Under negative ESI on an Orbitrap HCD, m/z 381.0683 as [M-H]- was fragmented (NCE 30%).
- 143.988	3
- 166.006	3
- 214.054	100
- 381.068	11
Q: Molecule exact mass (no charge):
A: 382.0754
Q: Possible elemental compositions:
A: C17H19ClN2O4S (+0.4 ppm), C12H16F2N4O6S (-0.7 ppm), C24H15O3P (-0.8 ppm), C10H25Cl2N4O3PS (-1.6 ppm), C20H12F2N2O4 (-2.5 ppm); 94 CHNOPSFCl formulas within 5 ppm
Q: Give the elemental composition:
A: C17H19ClN2O4S
Q: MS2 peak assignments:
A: 214.054 C9H12NO3S-, 166.006 C8H5ClNO-
Q: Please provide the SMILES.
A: Cc1ccc(Cl)cc1NC(=O)c1cc(S(=O)(=O)N2CCCC2)c(C)o1
